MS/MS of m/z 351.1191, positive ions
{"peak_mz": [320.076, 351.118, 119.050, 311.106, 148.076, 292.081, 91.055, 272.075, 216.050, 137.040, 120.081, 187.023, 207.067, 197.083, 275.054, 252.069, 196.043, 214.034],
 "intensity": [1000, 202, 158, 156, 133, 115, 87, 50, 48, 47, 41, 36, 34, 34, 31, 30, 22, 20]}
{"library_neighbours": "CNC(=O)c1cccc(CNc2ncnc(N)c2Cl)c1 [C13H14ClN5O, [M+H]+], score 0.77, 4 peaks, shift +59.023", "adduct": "[M+H]+", "neutral_mass": "350.1103", "formula": "C15H13F3N6O", "precursor_ion": "C15H14F3N6O+", "groups": "amide; benzene ring; imidazole; pyrimidine; trifluoromethyl", "smiles": "CNC(=O)c1cccc(CNc2nc(C(F)(F)F)nc3[nH]cnc23)c1", "instrument": "Bruker timsTOF Pro 2", "collision_energy": "stepped 20/40/60 eV", "ccs": "173.1"}
